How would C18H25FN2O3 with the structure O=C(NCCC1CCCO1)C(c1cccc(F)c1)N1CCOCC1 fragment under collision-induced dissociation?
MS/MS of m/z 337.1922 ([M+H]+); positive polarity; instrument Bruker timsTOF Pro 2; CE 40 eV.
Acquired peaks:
194.098 999 C11H13FNO+
109.046 89 C7H6F+
138.072 61 C8H9FN+
123.061 43
150.072 27 C9H9FN+
Collision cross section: 179.2
